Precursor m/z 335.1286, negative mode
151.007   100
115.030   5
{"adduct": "[M-H]-", "candidate_formulas": "C13H24N2O6S (+1.1 ppm), C13H22ClFN4O3 (-1.7 ppm), C16H21ClN4O2 (+1.7 ppm), C15H26Cl2N2O2 (-3.7 ppm), C19H19F3O2 (+6.4 ppm); 63 CHNOPSFCl formulas within 10 ppm", "formula": "C16H21ClN4O2", "groups": "amide, alcohol, benzene ring, aryl chloride", "smiles": "CCC(NC(=O)c1cc(Cl)ccc1-n1cncn1)C(O)C(C)C", "instrument": "Bruker timsTOF Pro 2", "collision_energy": "40 eV", "ccs": "177.0"}
